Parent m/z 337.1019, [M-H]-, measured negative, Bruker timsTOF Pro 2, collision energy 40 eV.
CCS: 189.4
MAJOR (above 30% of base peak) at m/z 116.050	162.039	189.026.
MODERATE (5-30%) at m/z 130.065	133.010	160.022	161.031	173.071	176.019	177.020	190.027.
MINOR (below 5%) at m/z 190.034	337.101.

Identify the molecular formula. C19H18N2O2S. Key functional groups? amide, benzene ring, thiazole. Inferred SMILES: CC(NC(=O)Cn1cc(-c2ccccc2)sc1=O)c1ccccc1.
